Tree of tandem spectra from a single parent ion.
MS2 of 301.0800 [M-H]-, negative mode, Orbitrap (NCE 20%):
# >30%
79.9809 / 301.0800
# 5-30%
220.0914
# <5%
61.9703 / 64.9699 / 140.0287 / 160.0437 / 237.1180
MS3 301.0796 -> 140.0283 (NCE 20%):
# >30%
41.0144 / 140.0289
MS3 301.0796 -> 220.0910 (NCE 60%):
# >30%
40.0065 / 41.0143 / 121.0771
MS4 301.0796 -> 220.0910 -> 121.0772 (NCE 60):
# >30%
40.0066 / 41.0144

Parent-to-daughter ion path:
C11H17N4O2S2- -(C6H11NO2S)-> C5H6N3S-
C11H17N4O2S2- -(H3NO2S)-> C11H14N3S-
FORMULA: C11H18N4O2S2
SMILES: NS(=O)(=O)CC1CCCN(c2nc(C3CC3)ns2)C1
